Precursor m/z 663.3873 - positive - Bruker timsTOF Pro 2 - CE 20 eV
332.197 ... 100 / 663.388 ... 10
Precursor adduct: [2M+H]+. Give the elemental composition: C18H25N3O3. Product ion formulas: 332.197 C18H26N3O3+.
